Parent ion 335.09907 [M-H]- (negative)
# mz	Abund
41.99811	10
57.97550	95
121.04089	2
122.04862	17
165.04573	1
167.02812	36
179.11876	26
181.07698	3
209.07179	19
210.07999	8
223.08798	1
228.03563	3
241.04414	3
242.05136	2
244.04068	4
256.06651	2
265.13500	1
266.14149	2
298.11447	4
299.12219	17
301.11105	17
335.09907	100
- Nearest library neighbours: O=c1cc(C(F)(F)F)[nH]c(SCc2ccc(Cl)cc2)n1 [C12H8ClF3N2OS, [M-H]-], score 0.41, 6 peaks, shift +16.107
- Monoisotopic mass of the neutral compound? 336.1063
- What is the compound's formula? C17H21ClN2OS
- Telltale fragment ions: 41.99811 = cyanate
- Molecular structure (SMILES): c1(CSc2nc(=O)c(CCCCC)c(C)[nH]2)ccccc1Cl
- Instrument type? Orbitrap ID-X, MSn scans merged into one pseudo-MS2
- Which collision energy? NCE 20/40/45/60 merged
